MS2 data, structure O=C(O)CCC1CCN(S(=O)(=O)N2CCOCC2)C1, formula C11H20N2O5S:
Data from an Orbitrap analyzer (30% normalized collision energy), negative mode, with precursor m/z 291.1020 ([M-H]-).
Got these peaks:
<pre>
    204.033; 1000
    291.102; 599
    165.033; 367
    91.981; 266
    124.076; 197
    64.970; 180
    150.022; 178
    203.085; 146
    247.112; 90
    63.962; 76
    79.957; 57
    80.965; 48
    162.059; 42
    160.043; 37
    95.976; 33
    96.960; 27
</pre>
